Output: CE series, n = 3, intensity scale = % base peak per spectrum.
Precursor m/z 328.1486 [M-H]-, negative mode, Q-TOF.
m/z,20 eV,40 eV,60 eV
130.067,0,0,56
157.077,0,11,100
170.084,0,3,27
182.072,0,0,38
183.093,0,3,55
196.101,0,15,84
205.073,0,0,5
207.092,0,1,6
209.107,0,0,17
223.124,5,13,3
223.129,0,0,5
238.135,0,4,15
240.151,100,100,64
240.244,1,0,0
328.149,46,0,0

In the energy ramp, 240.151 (C15H18N3-) starts as the base peak and 157.077 (C10H9N2-) ends as it.
Fragments: 240.151 C15H18N3-; 238.135 C15H16N3-; 223.124 C15H15N2-; 209.107 C14H13N2-; 196.101 C13H12N2-; 183.093 C12H11N2-; 182.072 C11H8N3-; 170.084 C11H10N2-
Formula: C18H23N3OS
Smiles: c1(-c2ccc(C)cc2)c[nH]c(C2CCCCN2C(=O)CSC)n1
Name: 1-{2-[4-(4-methylphenyl)-1H-imidazol-2-yl]piperidin-1-yl}-2-(methylsulfanyl)ethan-1-one
